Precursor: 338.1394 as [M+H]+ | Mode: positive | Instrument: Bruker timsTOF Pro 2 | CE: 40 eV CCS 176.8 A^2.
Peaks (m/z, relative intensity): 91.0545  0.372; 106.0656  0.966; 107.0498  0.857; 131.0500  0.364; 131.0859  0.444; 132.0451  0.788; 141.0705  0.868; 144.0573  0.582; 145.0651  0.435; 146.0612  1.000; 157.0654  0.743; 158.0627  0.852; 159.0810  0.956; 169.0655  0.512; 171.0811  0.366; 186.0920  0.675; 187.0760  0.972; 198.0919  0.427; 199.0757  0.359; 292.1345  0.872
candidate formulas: C12H21ClFN5O3 (+1.3 ppm), C20H19NO4 (+2.1 ppm), C11H22F3NO7 (-8.0 ppm); 55 CHNOPSFCl formulas within 10 ppm
formula: C20H19NO4
fragments: 292.1345 C19H18NO2+; 187.0760 C12H11O2+; 159.0810 C11H11O+; 146.0612 C9H8NO+; 106.0656 C7H8N+
neutral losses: CH2O2 (formic acid (or H2O + CO)) to 292.1345
rdbe: 12
smiles: O=C(O)Cc1cccc(NC(=O)C2CC23CCOc2ccccc23)c1
name: 2-(3-{[(3'R,4S)-2,3-dihydrospiro[1-benzopyran-4,1'-cyclopropan]-3'-yl]amido}phenyl)acetic acid
